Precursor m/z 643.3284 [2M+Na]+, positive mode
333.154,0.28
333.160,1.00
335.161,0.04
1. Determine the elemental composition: C16H23FN2O3
2. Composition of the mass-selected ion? C32H46F2N4NaO6+
3. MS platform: Bruker timsTOF Pro 2
4. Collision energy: 20 eV
5. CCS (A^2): 242.7
